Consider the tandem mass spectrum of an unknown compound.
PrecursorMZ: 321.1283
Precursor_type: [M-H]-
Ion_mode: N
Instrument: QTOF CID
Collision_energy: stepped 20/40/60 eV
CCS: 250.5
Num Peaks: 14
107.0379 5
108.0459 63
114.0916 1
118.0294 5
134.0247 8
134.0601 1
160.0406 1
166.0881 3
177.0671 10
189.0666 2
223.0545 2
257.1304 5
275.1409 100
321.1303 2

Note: [M-H]- assumed; M = 321.1283 + 1.0073 = 322.1356 Da.
formula_candidates=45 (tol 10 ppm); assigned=C16H22N2O3S; error=+1.4 ppm; rdbe=7
Fragment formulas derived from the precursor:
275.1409 C15H19N2O3-, loss of CH2S
177.0671 C9H9N2O2-, loss of C7H12OS
134.0247 C7H4NO2-, loss of C9H17NOS
118.0294 C7H4NO-, loss of C9H17NO2S
108.0459 C6H6NO-, loss of C10H15NO2S
Candidate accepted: Oc1ccccc1NC(=O)C1CSCN1C(=O)CC(C)(C)C, C16H22N2O3S.
